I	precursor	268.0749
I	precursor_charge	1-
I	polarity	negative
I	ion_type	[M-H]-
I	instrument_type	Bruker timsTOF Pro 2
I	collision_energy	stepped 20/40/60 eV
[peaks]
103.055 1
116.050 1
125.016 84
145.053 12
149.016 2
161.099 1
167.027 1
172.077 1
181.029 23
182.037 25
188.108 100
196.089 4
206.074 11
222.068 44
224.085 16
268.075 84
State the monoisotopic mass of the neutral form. 269.0819. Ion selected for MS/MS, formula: C13H15ClNO3-. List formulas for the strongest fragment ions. 224.085 C12H15ClNO-, 222.068 C12H13ClNO-, 188.108 C12H14NO-, 182.037 C9H9ClNO-, 125.016 C7H6Cl-. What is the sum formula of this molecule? C13H16ClNO3. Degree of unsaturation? 6. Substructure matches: carboxylic acid, amide, benzene ring, aryl chloride. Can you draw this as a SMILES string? c1(Cl)ccc(C(=O)N(CCC)CC(=O)O)cc1C. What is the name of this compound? 2-[1-(4-chloro-3-methylphenyl)-N-propylformamido]acetic acid.
